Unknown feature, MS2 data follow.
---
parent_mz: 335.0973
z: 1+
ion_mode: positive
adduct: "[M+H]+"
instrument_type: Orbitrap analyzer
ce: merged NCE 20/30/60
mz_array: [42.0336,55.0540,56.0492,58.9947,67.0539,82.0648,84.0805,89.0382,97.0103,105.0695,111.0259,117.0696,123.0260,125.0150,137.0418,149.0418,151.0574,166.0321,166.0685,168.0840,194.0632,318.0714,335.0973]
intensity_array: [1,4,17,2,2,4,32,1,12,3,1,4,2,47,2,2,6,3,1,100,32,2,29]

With [M+H]+ as the ion type, we get M = 335.0973 - 1.0073 = 334.0900.
Of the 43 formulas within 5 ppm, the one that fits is C17H19ClN2OS (-1.9 ppm, RDBE 9).
Working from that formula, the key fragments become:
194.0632 C10H12NOS+, loss of C7H8ClN
168.0840 C9H14NS+, loss of C8H6ClNO
125.0150 C7H6Cl+, loss of C10H14N2OS; chlorobenzyl
84.0805 C5H10N+, loss of C12H10ClNOS; tetrahydropyridinium (piperidine type)
56.0492 C3H6N+, loss of C14H14ClNOS
It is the C17H19ClN2OS compound drawn as O=C(NCc1ccc(Cl)cc1)N1CCC(c2ccsc2)CC1.
